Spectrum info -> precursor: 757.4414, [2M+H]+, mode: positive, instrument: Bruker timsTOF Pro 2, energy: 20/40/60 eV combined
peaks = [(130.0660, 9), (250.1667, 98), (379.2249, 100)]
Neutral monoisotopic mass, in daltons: 378.2168. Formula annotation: C21H26N6O. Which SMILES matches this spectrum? CNC(=O)c1nc(C)c(C)c(N2CCC(NCc3ccc4[nH]ccc4c3)C2)n1.
